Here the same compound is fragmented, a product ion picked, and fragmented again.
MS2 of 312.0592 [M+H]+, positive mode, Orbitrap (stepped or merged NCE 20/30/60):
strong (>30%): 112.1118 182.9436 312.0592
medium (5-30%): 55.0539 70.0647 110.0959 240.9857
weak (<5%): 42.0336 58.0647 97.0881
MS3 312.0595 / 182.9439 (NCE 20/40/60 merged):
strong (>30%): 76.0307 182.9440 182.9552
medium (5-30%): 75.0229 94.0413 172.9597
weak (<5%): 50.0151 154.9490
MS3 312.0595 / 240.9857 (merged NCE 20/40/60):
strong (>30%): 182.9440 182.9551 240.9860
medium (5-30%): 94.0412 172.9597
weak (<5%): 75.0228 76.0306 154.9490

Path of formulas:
C14H19BrNO2+, minus C7H15NO gives C7H4BrO+
C14H19BrNO2+, minus C4H9N gives C10H10BrO2+
formula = C14H18BrNO2
smiles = CC(CN1CCCC1)OC(=O)c1ccc(Br)cc1
